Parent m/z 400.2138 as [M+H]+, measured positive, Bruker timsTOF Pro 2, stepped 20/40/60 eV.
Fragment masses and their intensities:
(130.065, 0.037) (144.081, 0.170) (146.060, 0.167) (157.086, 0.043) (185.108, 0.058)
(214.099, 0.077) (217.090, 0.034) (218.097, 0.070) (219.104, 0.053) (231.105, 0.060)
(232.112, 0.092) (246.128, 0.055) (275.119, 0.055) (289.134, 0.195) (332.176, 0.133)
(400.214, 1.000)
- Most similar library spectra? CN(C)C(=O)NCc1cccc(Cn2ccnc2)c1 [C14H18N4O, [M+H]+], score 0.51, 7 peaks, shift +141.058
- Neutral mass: 399.2059
- Which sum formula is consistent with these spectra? C24H25N5O
- Annotation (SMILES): O=C(NCc1cccc(Cn2ccnc2)c1)N1CCCn2c(cc3ccccc32)C1
